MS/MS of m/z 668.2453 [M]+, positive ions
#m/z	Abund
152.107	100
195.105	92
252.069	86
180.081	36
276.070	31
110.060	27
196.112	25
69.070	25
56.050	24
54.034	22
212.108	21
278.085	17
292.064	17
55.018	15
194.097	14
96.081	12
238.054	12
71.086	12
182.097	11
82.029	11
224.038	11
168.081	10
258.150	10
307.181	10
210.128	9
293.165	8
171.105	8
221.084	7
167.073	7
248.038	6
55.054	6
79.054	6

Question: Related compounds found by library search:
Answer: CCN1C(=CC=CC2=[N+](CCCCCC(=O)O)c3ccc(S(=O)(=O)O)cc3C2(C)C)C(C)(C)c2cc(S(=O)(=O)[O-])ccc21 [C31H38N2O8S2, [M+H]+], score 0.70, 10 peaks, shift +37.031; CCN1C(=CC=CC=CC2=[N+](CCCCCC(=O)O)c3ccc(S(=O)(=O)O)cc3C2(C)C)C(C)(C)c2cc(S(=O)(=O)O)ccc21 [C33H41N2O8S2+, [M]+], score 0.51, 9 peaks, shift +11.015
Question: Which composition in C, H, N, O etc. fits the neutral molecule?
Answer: C34H42N3O7S2+
Question: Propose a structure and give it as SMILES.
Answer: C#CCNC(=O)CCCCC[N+]1=C(C=CC=C2N(CC)c3ccc(S(=O)(=O)O)cc3C2(C)C)C(C)(C)c2cc(S(=O)(=O)O)ccc21
Question: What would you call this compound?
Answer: Cy3-YNE
Question: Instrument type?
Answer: Orbitrap ID-X
Question: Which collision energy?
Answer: NCE 60
